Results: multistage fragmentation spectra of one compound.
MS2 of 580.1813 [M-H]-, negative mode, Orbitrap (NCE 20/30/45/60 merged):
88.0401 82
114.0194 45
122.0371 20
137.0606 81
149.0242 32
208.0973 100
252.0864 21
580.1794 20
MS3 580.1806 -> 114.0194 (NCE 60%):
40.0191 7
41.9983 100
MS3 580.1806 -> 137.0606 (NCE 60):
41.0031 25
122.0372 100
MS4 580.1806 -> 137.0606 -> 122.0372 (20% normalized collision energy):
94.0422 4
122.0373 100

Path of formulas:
C30H30NO11- -(C26H26O8)-> C4H4NO3-
C30H30NO11- -(C22H21NO9)-> C8H9O2- -(CH3)-> C7H6O2-
Formula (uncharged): C30H31NO11
Elucidated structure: COc1cc(C)c(C(=O)Oc2cc(C)c(C(=O)Oc3cc(C)c(C(=O)NC(C)C(=O)O)c(O)c3)c(OC)c2)c(OC)c1
State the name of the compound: Amidepsine E
